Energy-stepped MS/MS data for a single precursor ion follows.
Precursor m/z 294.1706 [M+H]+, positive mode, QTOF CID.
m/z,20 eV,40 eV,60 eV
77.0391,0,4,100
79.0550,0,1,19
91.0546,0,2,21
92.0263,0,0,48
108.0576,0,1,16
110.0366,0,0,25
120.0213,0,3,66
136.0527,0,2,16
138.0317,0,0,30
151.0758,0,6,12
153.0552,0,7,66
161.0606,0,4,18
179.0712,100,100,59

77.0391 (C6H5+) becomes the base peak at high energy, while 179.0712 (C10H11O3+) holds that role at low energy.
Main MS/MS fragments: 179.0712 C10H11O3+; 161.0606 C10H9O2+; 153.0552 C8H9O3+; 151.0758 C9H11O2+; 136.0527 C8H8O2+; 120.0213 C7H4O2+; 110.0366 C6H6O2+; 108.0576 C7H8O+. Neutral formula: C16H23NO4. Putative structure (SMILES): COc1cc(CNCC2(O)CCCC2)cc2c1OCCO2.
